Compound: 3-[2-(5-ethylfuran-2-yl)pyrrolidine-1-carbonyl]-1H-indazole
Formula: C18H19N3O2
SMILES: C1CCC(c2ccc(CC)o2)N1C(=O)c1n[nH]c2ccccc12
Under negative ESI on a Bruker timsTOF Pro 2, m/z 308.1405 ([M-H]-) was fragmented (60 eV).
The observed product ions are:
strong (>30%): 88.032 106.066 108.082 116.026 117.046
medium (5-30%): 142.040 164.108
weak (<5%): 90.034 92.050 107.037 115.029 122.059 144.082 146.096
